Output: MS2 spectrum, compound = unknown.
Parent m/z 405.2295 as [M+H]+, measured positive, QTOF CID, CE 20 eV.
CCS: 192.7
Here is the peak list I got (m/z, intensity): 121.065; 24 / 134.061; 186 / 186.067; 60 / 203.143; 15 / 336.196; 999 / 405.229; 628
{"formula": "C24H28N4O2", "name": "N-{[1-(4-methoxyphenyl)cyclohexyl]methyl}-2-[(1H-1,2,4-triazol-1-yl)methyl]benzamide", "smiles": "COc1ccc(C2(CNC(=O)c3ccccc3Cn3cncn3)CCCCC2)cc1"}
